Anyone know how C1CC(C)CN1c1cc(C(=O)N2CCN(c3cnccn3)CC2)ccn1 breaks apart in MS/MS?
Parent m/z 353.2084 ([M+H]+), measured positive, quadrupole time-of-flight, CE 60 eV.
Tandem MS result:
mz_array = { 78.0341,80.0497,84.0810,105.0455,107.0611,118.0655,119.0611,120.0731,132.0813,133.0405,133.0786,134.0972,144.0811,146.0835,148.0873,159.0925,161.1082,162.1154,176.0827 };
intensity_array = { 48,8,9,15,13,5,13,7,7,35,6,100,6,22,17,8,21,20,9 };
Collision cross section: 194.8
